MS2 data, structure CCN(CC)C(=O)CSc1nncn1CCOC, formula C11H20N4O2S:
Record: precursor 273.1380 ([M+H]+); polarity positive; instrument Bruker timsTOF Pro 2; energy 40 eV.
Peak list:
72.082 [54] <C4H10N+>
86.007 [29] <C3H4NS+>
86.097 [19] <C5H12N+>
114.013 [27] <C3H4N3S+>
118.033 [94] <C4H8NOS+>
118.069 [72] <C5H12NS+>
126.066 [12] <C5H8N3O+>
142.007 [18] <C4H4N3OS+>
142.044 [12] <C5H8N3S+>
146.064 [29] <C6H12NOS+>
172.054 [91] <C6H10N3OS+>
200.049 [100] <C7H10N3O2S+>
